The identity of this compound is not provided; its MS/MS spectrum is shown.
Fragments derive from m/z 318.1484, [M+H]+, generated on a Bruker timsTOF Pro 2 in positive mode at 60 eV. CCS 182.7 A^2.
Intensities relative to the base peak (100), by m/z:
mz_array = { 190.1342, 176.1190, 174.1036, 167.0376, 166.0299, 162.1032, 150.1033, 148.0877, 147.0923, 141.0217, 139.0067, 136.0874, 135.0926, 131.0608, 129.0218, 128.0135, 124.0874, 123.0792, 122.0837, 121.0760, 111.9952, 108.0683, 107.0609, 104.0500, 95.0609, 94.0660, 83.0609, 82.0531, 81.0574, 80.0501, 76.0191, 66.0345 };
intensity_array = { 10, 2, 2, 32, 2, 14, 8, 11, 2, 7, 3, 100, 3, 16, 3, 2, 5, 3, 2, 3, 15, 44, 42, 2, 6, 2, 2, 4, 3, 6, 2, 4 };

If [M+H]+ is correct, the neutral compound is 318.1484 - 1.0073 = 317.1411 Da.
Searched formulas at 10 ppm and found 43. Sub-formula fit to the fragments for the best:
C11H17F2N7O2 -0.2 ppm, 99%
C16H20ClN5 +1.3 ppm, 100%
C12H21FN5O2P -1.8 ppm, 99%
C14H16FN7O +3.4 ppm, 96%
C11H20FN7OS -7.2 ppm, 95%
C16H20ClN5 accounts for the largest share of fragment intensity and is selected (+1.3 ppm, RDBE 9).
Assign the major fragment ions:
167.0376 C8H8ClN2+, loss of C8H13N3
162.1032 C9H12N3+, loss of C7H9ClN2
136.0874 C7H10N3+, loss of C9H11ClN2
131.0608 C8H7N2+, loss of C8H14ClN3
111.9952 C5H3ClN+, loss of C11H18N4
108.0683 C6H8N2+, loss of C10H13ClN3
107.0609 C6H7N2+, loss of C10H14ClN3
Q: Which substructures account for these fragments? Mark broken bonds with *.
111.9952 *c1ncccc1Cl
108.0683 *c1cc(C)nc(C)n1
107.0609 *c1cc(C)nc(C)n1
This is 3-chloro-N-[1-(2,6-dimethylpyrimidin-4-yl)piperidin-4-yl]pyridin-2-amine (C16H20ClN5): Cc1cc(N2CCC(Nc3ncccc3Cl)CC2)nc(C)n1
